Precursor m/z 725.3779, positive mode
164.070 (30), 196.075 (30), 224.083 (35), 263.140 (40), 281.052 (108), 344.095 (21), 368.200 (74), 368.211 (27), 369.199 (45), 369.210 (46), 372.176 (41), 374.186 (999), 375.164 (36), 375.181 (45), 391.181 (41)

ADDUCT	[2M+Na]+
FORMULA	C21H25N3O2
RDBE	11
SMILES	c1cccc2c1c1ccccc1n2CC(O)CN1CCC(C(N)=O)CC1
INSTRUMENT	Bruker timsTOF Pro 2
COLLISION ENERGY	stepped 20/40/60 eV
CCS	248.2
